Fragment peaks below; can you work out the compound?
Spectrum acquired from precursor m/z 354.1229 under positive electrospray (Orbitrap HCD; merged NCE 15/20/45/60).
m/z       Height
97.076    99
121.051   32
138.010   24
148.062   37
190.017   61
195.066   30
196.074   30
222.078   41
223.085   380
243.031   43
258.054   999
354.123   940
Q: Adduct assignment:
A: [M+H]+
Q: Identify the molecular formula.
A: C17H16ClN7
Q: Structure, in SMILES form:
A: Cc1cc(C)n(-c2nc(Nc3ccc(Cl)cc3)c3ncn(C)c3n2)n1
